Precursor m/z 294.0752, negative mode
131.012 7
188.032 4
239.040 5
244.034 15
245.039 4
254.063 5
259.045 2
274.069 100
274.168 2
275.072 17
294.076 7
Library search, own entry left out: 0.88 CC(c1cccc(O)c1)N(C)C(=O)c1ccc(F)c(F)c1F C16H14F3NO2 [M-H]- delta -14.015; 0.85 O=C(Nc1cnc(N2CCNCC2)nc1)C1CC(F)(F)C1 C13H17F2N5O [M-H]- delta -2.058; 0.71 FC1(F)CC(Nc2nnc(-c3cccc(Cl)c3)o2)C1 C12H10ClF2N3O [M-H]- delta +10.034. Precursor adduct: [M-H]-. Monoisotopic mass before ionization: 295.0820. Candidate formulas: C15H12F3NO2 (+1.6 ppm), C8H15FN5O4P (-7.1 ppm), C13H11F6N (+9.9 ppm); 45 CHNOPSFCl formulas within 10 ppm. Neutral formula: C15H12F3NO2. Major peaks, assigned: 274.069 C15H10F2NO2-, 254.063 C15H9FNO2-, 244.034 C14H6F2O2-, 239.040 C14H6FNO2-, 131.012 C6H2F3-. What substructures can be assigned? amide, phenol, benzene ring, aryl fluoride. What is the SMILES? CN(Cc1cccc(O)c1)C(=O)c1ccc(F)c(F)c1F. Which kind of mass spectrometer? Bruker timsTOF Pro 2. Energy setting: 20 eV. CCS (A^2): 165.2.
